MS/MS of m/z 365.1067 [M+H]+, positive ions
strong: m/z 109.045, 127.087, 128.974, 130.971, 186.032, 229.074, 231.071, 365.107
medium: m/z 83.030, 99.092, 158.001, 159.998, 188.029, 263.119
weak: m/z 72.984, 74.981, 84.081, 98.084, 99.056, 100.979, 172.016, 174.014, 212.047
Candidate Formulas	C18H18ClFN2O3 (+1.2 ppm), C14H13F5N4O2 (+9.8 ppm), C23H18ClFO (-9.9 ppm); 132 CHNOPSFCl formulas within 10 ppm
Formula	C18H18ClFN2O3
Fragments	263.119 C14H16FN2O2+; 229.074 C10H14ClN2O2+; 186.032 C8H9ClNO2+; 158.001 C6H5ClNO2+; 128.974 C5H2ClO2+; 127.087 C6H11N2O+; 109.045 C7H6F+; 99.092 C5H11N2+
Diagnostic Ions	109.045 = fluorobenzyl
Smiles	O=C(Cc1cccc(F)c1)N1CCCN(C(=O)c2ccc(Cl)o2)CC1
Instrument	Bruker timsTOF Pro 2
Collision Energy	stepped 20/40/60 eV
Ccs	170.0
